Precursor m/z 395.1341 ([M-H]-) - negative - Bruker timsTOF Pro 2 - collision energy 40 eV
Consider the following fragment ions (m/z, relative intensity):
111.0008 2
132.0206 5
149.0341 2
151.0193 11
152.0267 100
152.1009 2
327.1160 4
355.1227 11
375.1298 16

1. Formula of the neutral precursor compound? C18H19F3N4O3
2. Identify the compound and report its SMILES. Cc1ccc(NC(=O)c2c(C(F)(F)F)n[nH]c2C)cc1C(=O)N1CCOCC1
